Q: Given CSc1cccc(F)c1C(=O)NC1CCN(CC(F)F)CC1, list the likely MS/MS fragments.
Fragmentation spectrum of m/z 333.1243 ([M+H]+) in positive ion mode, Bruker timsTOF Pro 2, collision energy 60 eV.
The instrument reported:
{"Mz": [97.045,110.017,120.063,121.011,125.994,141.017,153.989,169.012], "intensity": [13,13,12,14,30,28,100,82], "ann": ["C6H6F+","","C5H8F2N+","","C6H3FS+","","C7H3FOS+","C8H6FOS+"]}
Ion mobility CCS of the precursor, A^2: 170.3
